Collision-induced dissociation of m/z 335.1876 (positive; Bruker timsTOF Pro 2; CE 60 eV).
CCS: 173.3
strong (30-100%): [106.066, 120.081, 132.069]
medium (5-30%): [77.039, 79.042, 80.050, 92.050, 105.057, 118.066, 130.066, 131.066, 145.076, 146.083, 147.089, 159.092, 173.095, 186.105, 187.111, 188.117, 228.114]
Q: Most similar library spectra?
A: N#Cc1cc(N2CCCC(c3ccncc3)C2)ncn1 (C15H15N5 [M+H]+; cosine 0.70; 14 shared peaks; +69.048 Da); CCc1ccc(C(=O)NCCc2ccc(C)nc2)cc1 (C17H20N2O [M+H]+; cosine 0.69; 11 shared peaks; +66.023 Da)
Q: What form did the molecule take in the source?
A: [M+H]+
Q: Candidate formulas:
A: C10H23FN10S (-2.6 ppm), C20H22N4O (+2.9 ppm), C17H26N4OS (-7.2 ppm); 31 CHNOPSFCl formulas within 10 ppm
Q: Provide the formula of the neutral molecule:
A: C20H22N4O
Q: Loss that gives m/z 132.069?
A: C12H15N2O
Q: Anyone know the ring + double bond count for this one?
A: 12
Q: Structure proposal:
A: CC(CC(=O)Nc1cccc(-n2nc(C)cc2C)c1)c1ccncc1
Q: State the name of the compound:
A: N-[3-(3,5-dimethyl-1H-pyrazol-1-yl)phenyl]-3-(pyridin-4-yl)butanamide
